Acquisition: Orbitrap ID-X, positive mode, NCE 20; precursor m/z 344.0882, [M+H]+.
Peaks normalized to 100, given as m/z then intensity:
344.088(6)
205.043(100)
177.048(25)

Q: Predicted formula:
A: C17H17N3OS2
Q: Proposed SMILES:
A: CSc1ccccc1NC(=O)CN(C)c1nc2ccccc2s1
